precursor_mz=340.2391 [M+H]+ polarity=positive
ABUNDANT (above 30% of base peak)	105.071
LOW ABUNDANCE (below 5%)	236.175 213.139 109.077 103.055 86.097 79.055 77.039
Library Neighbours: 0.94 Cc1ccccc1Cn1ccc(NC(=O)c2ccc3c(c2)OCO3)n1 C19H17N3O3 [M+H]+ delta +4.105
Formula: C21H29N3O
Fragments: 105.071 C8H9+; 103.055 C8H7+; 79.055 C6H7+; 77.039 C6H5+
Diagnostic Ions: 77.039 = phenyl
Smiles: Cc1ccc(Cn2nc(C)c(CCC(=O)N3CCCCC3)c2C)cc1
Instrument: Bruker timsTOF Pro 2
Collision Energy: 40 eV
Ccs: 190.7
